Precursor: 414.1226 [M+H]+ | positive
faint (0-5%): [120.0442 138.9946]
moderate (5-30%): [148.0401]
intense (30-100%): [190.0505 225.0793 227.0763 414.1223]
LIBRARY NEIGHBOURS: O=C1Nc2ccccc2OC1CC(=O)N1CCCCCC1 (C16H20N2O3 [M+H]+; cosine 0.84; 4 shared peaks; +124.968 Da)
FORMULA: C21H20ClN3O4
FRAGMENTS: 225.0793 C11H14ClN2O+, 190.0505 C10H8NO3+, 148.0401 C8H6NO2+, 138.9946 C7H4ClO+
NAME: 2-{2-[4-(3-chlorobenzoyl)piperazin-1-yl]-2-oxoethyl}-3,4-dihydro-2H-1,4-benzoxazin-3-one
SMILES: O=C1Nc2ccccc2OC1CC(=O)N1CCN(C(=O)c2cccc(Cl)c2)CC1
INSTRUMENT: Bruker timsTOF Pro 2
COLLISION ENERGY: 20 eV
CCS: 198.7
